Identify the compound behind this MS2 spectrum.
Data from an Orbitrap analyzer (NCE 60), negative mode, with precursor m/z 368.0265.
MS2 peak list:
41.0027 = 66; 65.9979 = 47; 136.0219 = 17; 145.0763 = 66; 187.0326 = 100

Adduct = [M-H]-
Formula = C18H12ClN3O2S
Smiles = s1c2c(c(C#N)c1NC(=O)c1cc(-c3ccccc3Cl)on1)CCC2
